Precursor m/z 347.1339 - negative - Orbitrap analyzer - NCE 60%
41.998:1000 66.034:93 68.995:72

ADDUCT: [M-H]-
FORMULA: C14H19F3N4O3
PRECURSOR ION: C14H18F3N4O3-
DIAGNOSTIC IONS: 41.998 = cyanate
SMILES: CC1CN(C(=O)NCc2ccc(C(N)=O)o2)CCN1CC(F)(F)F
